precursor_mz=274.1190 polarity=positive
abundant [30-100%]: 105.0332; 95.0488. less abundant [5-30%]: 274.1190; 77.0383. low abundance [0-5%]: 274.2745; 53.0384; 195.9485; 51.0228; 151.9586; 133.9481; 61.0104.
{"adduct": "[M+H]+", "candidate_formulas": "C14H15N3O3 (+1.4 ppm), C11H16FN3O4 (-2.8 ppm), C12H20NO4P (-4.7 ppm); 12 CHNOPSFCl formulas within 5 ppm", "formula": "C14H15N3O3", "smiles": "O=C(c1ccccc1)N1CCC(c2n[nH]c(=O)o2)CC1", "instrument": "Orbitrap ID-X", "collision_energy": "stepped or merged NCE 20/30/60"}
